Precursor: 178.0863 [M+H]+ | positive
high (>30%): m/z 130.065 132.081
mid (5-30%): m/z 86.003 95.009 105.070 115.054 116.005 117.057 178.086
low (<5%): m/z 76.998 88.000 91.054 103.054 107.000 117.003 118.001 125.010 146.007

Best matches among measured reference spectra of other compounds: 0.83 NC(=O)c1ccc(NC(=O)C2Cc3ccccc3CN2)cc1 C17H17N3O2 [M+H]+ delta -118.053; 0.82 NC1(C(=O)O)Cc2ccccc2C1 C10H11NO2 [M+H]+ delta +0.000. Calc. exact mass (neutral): 177.0790. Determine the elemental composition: C10H11NO2. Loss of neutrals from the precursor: CH2O2 (formic acid (or H2O + CO)) to 132.081. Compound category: Organoheterocyclic compounds > Tetrahydroisoquinolines. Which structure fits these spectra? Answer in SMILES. C1(C(=O)O)Cc2ccccc2CN1. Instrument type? Orbitrap ID-X. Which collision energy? stepped or merged NCE 20/30/60.
